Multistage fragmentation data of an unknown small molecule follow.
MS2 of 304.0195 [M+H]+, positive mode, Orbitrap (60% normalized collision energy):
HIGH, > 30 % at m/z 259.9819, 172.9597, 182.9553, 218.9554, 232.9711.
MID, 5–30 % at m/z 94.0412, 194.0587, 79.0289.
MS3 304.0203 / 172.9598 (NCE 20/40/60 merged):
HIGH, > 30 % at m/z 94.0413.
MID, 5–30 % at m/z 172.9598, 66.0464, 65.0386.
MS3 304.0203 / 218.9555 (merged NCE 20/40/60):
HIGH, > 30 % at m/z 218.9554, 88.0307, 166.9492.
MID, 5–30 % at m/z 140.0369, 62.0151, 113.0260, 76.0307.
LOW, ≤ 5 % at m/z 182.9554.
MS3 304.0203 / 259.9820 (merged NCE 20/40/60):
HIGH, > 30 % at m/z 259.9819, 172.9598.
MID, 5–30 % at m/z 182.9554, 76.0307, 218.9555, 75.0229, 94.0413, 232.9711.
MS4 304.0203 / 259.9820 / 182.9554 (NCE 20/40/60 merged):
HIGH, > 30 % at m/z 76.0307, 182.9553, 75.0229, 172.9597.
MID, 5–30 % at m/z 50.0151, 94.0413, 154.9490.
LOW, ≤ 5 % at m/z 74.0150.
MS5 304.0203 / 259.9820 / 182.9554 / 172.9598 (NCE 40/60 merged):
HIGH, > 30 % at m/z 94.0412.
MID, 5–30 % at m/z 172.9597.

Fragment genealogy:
C12H11BrN5+, minus CH4N2 gives C11H7BrN3+
Neutral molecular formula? C12H10BrN5. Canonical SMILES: CNc1ncnc2c1cnn2-c1cccc(Br)c1.
